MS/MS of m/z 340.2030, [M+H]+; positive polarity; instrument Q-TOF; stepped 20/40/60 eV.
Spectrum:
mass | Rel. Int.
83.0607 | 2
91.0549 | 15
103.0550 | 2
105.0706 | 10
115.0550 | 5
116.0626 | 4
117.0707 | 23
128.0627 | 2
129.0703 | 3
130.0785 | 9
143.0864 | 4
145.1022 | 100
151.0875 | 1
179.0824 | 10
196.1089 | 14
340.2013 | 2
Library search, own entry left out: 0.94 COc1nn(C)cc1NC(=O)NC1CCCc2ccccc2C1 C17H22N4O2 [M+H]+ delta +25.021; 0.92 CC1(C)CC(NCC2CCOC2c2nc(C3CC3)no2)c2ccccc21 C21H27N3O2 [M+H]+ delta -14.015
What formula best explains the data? C20H25N3O2
Ion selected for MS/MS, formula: C20H26N3O2+
Assigned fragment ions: 196.1089 C9H14N3O2+, 179.0824 C9H11N2O2+, 145.1022 C11H13+, 117.0707 C9H9+, 91.0549 C7H7+
Which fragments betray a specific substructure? 91.0549 = benzyl/tropylium
In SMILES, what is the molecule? O=C(CCCc1nc(C2CC2)no1)NC1CCCCc2ccccc21
